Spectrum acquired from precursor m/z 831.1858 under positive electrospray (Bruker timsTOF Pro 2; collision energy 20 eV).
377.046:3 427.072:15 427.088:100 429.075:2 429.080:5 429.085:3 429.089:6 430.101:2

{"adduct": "[2M+Na]+", "formula": "C18H20N4O3S2"}
